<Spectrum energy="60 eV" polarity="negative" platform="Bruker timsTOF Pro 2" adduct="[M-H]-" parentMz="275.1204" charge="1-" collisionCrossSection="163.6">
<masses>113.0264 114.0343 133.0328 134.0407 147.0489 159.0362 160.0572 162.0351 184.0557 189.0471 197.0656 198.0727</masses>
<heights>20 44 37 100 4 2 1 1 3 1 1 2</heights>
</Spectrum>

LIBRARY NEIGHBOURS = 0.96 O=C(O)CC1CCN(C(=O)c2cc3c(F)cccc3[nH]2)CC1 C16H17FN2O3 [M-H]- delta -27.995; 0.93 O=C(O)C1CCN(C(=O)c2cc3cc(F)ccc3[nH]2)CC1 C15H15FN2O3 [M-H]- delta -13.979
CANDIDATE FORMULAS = C6H19F2N6O2P (+0.6 ppm), C15H17FN2O2 (+1.0 ppm), C12H18F2N2O3 (-3.2 ppm), C10H18ClFN6 (+4.1 ppm), C15H20N2OS (-7.1 ppm); 19 CHNOPSFCl formulas within 10 ppm
FORMULA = C15H17FN2O2
FRAGMENTS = 134.0407 C8H5FN-; 133.0328 C8H4FN-; 114.0343 C8H4N-; 113.0264 C8H3N-
SMILES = CN(C(=O)c1cc2c(F)cccc2[nH]1)C1CCCC1O
